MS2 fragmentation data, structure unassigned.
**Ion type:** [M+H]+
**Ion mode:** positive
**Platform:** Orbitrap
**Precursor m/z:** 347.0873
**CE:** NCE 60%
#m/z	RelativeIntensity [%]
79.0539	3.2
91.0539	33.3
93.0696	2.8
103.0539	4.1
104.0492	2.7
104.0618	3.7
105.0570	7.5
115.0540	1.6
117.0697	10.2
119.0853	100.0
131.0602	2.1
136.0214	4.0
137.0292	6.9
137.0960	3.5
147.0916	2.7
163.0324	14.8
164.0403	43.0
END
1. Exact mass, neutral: 346.0810
2. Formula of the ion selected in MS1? C17H19N2O2S2+
3. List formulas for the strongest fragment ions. 164.0403 C8H8N2S+, 163.0324 C8H7N2S+, 137.0292 C7H7NS+, 136.0214 C7H6NS+, 119.0853 C9H11+, 117.0697 C9H9+, 104.0618 C8H8+, 103.0539 C8H7+
4. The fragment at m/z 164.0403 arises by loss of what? C9H11O2S
5. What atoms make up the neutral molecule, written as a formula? C17H18N2O2S2
6. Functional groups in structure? aniline nitrogen, sulfonamide, benzene ring, thiazole
7. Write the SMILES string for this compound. Cc1cc(C)c(S(=O)(=O)Nc2nc3c(C)cccc3s2)c(C)c1
